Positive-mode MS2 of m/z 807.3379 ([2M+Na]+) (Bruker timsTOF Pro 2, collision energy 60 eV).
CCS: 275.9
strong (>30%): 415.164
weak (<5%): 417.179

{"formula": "C23H24N2O4"}
